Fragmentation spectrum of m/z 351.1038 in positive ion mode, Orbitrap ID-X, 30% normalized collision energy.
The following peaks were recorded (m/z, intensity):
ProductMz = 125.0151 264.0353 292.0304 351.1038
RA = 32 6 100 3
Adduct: [M+H]+. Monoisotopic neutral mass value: 350.0968. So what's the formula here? C16H19ClN4OS. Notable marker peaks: 125.0151 = chlorobenzyl. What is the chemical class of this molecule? Organosulfur compounds > Thioethers > Aryl thioethers. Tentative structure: CCCNC(=O)CSc1cc(NCc2ccc(Cl)cc2)ncn1.
